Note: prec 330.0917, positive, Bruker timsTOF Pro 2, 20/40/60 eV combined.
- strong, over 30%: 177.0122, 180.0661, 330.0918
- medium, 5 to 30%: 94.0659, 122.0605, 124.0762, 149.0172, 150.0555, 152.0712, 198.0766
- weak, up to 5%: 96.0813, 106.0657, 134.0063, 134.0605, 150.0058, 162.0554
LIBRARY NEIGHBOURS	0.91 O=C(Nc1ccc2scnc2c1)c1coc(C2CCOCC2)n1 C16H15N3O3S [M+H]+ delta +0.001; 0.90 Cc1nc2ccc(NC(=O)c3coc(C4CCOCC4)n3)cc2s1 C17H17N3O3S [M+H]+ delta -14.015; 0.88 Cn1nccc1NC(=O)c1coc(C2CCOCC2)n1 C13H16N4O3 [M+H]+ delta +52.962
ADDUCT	[M+H]+
CANDIDATE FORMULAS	C12H18ClF2NO5 (+0.8 ppm), C16H15N3O3S (+3.1 ppm), C13H19ClF3NOS (+4.9 ppm); 70 CHNOPSFCl formulas within 10 ppm
FORMULA	C16H15N3O3S
FRAGMENTS	180.0661 C9H10NO3+; 177.0122 C8H5N2OS+; 152.0712 C8H10NO2+; 150.0555 C8H8NO2+; 94.0659 C6H8N+
SMILES	O=C(Nc1ccc2ncsc2c1)c1coc(C2CCOCC2)n1
NAME	N-(1,3-benzothiazol-6-yl)-2-(oxan-4-yl)-1,3-oxazole-4-carboxamide
